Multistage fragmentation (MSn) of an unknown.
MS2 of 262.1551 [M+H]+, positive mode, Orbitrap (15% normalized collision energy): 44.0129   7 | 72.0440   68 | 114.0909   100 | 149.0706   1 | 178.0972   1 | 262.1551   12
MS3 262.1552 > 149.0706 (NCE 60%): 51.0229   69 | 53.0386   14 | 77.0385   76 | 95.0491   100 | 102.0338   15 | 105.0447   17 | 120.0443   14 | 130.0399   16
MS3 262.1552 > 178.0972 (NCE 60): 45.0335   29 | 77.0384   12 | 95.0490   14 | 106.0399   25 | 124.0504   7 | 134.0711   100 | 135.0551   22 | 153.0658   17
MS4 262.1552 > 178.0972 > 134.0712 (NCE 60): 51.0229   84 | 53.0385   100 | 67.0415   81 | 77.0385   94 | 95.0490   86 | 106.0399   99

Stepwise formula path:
C14H20N3O2+ -(C6H11NO)-> C8H9N2O+
C14H20N3O2+ -(C5H8O)-> C9H12N3O+ -(C2H4O)-> C7H8N3+
- Which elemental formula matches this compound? C14H19N3O2
- Tentative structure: CCN(C(=O)NCc1noc2ccccc12)C(C)C
